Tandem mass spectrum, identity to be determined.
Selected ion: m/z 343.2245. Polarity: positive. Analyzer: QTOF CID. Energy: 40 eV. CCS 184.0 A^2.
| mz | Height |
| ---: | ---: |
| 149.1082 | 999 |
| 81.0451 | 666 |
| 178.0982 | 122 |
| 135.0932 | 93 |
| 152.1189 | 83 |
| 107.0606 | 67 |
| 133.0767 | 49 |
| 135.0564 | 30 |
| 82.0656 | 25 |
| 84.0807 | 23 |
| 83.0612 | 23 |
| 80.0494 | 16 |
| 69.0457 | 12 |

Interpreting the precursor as [M+H]+ gives M = 343.2245 - 1.0073, i.e. 342.2172 Da.
Got 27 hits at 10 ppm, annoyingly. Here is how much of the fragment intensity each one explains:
C18H26N6O +1.2 ppm, 100%
C15H27FN6O2 -2.1 ppm, 100%
C16H31N4O2P -3.6 ppm, 100%
C17H30N2O5 +5.1 ppm, 96%
C15H30N6OS -8.6 ppm, 100%
Candidate C18H26N6O preferred (+1.2 ppm, RDBE 9); candidates such as C15H27FN6O2 achieve the same coverage only with more heteroatom kinds.
What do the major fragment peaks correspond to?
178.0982 C9H12N3O+, loss of C9H15N3
152.1189 C8H14N3+, loss of C10H13N3O
149.1082 C9H13N2+, loss of C9H14N4O
135.0932 C8H11N2+, loss of C10H16N4O
81.0451 C4H5N2+, loss of C14H22N4O
Cleavage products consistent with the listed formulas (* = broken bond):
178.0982 *C(=O)N1CCCCC1c1cn[nH]c1
152.1189 *N1CCCCC1c1cn[nH]c1
149.1082 *Cc1ccn(C2CCCC2)n1
135.0932 *c1ccn(C2CCCC2)n1
The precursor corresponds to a C18H26N6O species with structure c1cn(C2CCCC2)nc1CNC(=O)N1CCCCC1c1cn[nH]c1.
